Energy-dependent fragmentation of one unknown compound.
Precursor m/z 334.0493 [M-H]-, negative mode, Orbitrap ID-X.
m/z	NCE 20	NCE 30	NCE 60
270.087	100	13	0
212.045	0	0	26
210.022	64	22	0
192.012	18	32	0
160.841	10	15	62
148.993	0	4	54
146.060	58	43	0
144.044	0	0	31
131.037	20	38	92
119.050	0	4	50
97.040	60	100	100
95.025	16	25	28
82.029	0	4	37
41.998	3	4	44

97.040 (C4H5N2O-) becomes the base peak at high energy, while 270.087 (C14H12N3O3-) holds that role at low energy.
formula	C14H13N3O5S
smiles	c1(C)cc(NC(=O)C2=C(O)c3ccccc3S(=O)(=O)N2C)no1
name	isoxicam
